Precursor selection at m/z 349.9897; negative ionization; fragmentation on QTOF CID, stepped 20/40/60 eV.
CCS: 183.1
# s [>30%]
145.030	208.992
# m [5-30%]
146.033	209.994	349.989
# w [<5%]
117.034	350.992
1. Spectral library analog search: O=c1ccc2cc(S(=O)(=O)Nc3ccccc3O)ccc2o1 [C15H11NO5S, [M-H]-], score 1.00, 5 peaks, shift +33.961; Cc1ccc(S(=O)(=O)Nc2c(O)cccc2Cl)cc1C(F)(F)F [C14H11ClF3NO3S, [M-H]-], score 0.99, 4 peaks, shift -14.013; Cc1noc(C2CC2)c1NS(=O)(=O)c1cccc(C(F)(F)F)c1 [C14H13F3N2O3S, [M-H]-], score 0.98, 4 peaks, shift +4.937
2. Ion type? [M-H]-
3. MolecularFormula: C15H10ClNO5S
4. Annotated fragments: 208.992 C9H5O4S-; 145.030 C9H5O2-
5. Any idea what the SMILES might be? O=c1ccc2cc(S(=O)(=O)Nc3cc(Cl)ccc3O)ccc2o1
6. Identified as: N-(5-chloro-2-hydroxyphenyl)-2-oxo-2H-chromene-6-sulfonamide
